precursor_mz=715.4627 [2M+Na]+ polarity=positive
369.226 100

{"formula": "C19H30N4O2", "instrument": "Bruker timsTOF Pro 2", "collision_energy": "40 eV", "ccs": "290.9"}
